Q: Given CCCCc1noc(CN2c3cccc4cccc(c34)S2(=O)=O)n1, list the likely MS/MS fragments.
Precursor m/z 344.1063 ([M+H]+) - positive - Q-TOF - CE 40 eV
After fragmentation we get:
30-100% at m/z 218.028,173.030,154.066,127.055.
5-30% at m/z 172.022,170.060,99.092.
0-5% at m/z 220.023,201.025,169.077,125.072,111.093.
